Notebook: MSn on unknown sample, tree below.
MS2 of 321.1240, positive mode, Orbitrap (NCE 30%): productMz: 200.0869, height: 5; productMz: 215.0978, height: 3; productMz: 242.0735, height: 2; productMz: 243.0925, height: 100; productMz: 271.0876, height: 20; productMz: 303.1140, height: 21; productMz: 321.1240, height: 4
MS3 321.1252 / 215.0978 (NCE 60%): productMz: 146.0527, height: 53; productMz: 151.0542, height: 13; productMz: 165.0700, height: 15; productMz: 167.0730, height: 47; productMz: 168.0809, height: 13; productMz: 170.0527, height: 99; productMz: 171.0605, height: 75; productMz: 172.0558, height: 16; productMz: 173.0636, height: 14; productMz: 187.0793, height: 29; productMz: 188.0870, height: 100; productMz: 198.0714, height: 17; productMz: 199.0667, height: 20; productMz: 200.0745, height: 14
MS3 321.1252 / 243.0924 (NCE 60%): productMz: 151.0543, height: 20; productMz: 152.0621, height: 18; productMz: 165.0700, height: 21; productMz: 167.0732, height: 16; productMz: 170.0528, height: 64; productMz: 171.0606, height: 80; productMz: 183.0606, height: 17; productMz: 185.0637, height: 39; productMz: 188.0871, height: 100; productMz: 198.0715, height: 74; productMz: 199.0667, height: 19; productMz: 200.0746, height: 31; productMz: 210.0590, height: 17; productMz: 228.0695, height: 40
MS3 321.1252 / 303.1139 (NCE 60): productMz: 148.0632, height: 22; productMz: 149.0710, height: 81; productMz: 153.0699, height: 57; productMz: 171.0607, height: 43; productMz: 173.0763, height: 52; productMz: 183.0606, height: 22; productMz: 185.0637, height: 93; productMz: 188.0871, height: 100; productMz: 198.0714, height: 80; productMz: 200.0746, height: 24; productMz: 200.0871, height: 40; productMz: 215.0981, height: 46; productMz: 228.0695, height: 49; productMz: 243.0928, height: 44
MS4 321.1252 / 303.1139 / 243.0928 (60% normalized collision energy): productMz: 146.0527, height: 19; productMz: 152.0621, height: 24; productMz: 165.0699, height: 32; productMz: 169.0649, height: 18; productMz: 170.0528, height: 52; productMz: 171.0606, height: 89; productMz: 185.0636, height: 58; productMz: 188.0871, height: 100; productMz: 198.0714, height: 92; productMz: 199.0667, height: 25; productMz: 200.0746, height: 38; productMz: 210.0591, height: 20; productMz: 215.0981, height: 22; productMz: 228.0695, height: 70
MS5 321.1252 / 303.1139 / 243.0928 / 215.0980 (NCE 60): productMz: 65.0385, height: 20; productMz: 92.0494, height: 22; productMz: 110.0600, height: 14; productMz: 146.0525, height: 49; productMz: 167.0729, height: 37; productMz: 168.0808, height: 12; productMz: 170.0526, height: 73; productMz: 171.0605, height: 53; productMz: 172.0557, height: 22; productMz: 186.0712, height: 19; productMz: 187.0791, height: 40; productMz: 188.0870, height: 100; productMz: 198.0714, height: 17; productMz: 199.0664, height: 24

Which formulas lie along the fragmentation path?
C16H18FN2O4+, minus C3H6O4 gives C13H12FN2+
C16H18FN2O4+, minus C2H6O3 gives C14H12FN2O+
C16H18FN2O4+, minus H2O gives C16H16FN2O3+, minus C2H4O2 gives C14H12FN2O+, minus CO gives C13H12FN2+
What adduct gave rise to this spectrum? [M+H]+
Best-fit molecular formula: C16H17FN2O4
Assigned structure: COC(=O)C1C(c2cccc(F)c2)c2c([nH][nH]c2=O)CC1(C)O
